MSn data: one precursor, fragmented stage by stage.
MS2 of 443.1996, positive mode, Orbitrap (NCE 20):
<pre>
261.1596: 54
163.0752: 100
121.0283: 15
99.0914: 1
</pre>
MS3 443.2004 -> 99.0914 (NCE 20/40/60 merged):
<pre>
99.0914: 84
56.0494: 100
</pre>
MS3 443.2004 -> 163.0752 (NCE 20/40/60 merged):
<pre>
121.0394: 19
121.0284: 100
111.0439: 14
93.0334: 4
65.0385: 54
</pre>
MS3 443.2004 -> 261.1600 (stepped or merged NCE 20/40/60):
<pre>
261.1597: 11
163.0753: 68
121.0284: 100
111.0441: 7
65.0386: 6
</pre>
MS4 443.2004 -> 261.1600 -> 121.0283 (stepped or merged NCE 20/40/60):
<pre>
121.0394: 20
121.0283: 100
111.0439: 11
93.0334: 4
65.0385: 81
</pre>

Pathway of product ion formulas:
C22H25F2N6O2+ -(C17H14F2N4O2)-> C5H11N2+
C22H25F2N6O2+ -(C12H14F2N6)-> C10H11O2+
C22H25F2N6O2+ -(C7H4F2N4)-> C15H21N2O2+ -(C8H16N2)-> C7H5O2+
Q: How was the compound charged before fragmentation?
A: [M+H]+
Q: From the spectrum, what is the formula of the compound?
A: C22H24F2N6O2
Q: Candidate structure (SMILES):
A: c1(F)ccc(-n2nnnc2CN2CCN(C(=O)c3ccc(OC(C)C)cc3)CC2)cc1F
